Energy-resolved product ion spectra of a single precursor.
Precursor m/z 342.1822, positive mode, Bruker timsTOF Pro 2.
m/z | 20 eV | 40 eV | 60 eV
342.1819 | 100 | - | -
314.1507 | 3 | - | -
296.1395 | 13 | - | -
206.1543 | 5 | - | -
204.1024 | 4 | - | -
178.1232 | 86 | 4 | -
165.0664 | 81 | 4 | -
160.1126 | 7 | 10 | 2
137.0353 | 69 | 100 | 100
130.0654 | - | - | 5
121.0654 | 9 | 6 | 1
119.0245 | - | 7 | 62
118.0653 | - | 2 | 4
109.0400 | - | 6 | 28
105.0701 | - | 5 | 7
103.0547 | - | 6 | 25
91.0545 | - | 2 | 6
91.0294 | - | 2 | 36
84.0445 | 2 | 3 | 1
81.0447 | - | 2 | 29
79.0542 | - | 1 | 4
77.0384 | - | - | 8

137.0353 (C6H5N2O2+) becomes the base peak at high energy, while 342.1819 (C19H24N3O3+) holds that role at low energy.
Question: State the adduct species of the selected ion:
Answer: [M+H]+
Question: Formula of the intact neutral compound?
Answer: C19H23N3O3
Question: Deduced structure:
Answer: C1C(C)OC(c2ccccc2)CN1C(=O)Nc1cccnc1OCC
